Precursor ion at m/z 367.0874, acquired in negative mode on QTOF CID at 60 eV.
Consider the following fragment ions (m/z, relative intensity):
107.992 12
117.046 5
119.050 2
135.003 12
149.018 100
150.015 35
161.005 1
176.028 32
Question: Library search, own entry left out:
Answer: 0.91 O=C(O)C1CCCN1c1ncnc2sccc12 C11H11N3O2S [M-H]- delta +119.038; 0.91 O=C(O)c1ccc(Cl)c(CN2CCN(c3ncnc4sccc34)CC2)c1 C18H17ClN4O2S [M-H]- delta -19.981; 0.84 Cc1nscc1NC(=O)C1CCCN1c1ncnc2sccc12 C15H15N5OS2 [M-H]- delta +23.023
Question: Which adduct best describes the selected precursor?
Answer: [M-H]-
Question: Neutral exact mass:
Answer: 368.0943
Question: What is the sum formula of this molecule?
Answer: C18H16N4O3S
Question: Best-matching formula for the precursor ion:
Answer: C18H15N4O3S-
Question: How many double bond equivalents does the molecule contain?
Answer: 13
Question: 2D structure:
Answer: O=C(O)c1cccc(C(=O)N2CCN(c3ncnc4sccc34)CC2)c1
